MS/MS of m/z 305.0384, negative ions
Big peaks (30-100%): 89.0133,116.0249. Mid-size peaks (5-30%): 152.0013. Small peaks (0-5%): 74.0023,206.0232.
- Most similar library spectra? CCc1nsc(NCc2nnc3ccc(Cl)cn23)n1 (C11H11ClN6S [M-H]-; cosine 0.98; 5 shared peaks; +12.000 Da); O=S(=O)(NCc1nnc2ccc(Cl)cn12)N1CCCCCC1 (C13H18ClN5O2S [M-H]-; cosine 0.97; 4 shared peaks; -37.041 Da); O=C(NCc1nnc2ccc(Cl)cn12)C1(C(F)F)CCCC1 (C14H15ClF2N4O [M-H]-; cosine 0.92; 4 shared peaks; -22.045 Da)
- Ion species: [M-H]-
- Composition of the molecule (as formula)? C12H11ClN6S
- Annotate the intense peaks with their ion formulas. 152.0013 C6H3ClN3-, 116.0249 C6H2N3-
- Candidate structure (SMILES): Clc1ccc2nnc(CNc3nc(C4CC4)ns3)n2c1
- Which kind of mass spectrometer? Bruker timsTOF Pro 2
- Which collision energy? 40 eV
- CCS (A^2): 266.3
